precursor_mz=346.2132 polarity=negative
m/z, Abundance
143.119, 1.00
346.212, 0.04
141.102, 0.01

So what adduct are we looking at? [M-H]-
Possible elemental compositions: C19H29N3O3 (-1.2 ppm), C13H30N7O2P (+1.8 ppm), C17H26FN7 (-8.3 ppm), C19H29F4N (-9.0 ppm); 18 CHNOPSFCl formulas within 10 ppm
Assigned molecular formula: C19H29N3O3
Precursor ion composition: C19H28N3O3-
Major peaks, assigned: 143.119 C7H15N2O-
Suggested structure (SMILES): COc1cccc(C2CC(NC(=O)N(CCNC(C)=O)C(C)C)C2)c1
What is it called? N-{2-[(propan-2-yl)({[(1r,3r)-3-(3-methoxyphenyl)cyclobutyl]carbamoyl})amino]ethyl}acetamide
Which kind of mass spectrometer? Bruker timsTOF Pro 2
Which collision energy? 20 eV
Collision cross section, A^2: 195.6
